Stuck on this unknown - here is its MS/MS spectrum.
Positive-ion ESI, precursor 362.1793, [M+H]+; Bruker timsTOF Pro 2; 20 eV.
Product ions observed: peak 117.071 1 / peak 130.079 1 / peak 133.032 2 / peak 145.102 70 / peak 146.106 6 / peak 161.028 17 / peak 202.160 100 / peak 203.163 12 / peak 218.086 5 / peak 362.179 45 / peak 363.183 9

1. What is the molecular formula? C20H27NO3S
2. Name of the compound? N-cyclopropyl-2-(1,1-dioxo-1lambda6-thiolan-3-yl)-N-[3-(2-methylphenyl)cyclobutyl]acetamide
3. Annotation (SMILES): N(C(=O)CC1CCS(=O)(=O)C1)(C1CC1)C1CC(c2ccccc2C)C1
